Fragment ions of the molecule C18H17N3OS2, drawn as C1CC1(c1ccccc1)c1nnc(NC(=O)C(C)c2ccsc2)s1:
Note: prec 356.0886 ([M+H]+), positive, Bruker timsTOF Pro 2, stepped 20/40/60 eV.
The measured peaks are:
abundant, above 30% of base peak: 111.027 [C6H7S+], 218.075 [C11H12N3S+], 244.055 [C12H10N3OS+], 356.089 [C18H18N3OS2+] | less abundant, 5-30%: 91.054 [C7H7+], 115.055 [C9H7+], 117.070 [C9H9+], 130.066, 143.073, 148.023, 176.053, 189.036, 215.016 [C10H5N3OS+] | low abundance, below 5%: 77.039 [C6H5+], 103.054 [C8H7+], 120.003 [C7H4S+], 142.066, 147.027, 149.040, 220.073
Collision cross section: 186.0
